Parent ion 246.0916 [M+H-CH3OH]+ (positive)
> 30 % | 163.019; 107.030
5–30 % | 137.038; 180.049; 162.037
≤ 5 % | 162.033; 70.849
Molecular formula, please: C15H16FNO3. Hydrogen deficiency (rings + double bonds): 8. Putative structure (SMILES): c12ccc(F)cc1cc(C(=O)NC(COC)C1CC1)o2. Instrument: Bruker timsTOF Pro 2. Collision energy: 40 eV. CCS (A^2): 151.6.
